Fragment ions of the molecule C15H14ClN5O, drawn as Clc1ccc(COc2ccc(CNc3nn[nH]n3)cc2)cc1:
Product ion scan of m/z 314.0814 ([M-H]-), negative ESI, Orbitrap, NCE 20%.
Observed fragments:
42.009 64
83.023 595 CHN5-
84.031 49 CH2N5-
271.064 64
314.081 999 C15H13ClN5O-
